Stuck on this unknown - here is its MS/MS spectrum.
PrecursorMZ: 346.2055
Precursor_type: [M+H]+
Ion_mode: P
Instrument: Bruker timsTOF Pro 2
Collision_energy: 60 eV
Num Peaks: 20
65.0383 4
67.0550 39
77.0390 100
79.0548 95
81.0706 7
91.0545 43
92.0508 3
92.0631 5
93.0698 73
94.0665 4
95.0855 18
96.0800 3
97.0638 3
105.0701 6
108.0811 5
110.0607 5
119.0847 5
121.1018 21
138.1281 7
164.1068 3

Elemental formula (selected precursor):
C17H32NO4S+
Provide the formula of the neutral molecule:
C17H31NO4S
double_bond_equivalents:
3
Anyone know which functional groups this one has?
amide, sulfone
Molecular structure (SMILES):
CCOC1CC(NC(=O)C(C)S(=O)(=O)C(C)C)C12CCCCC2
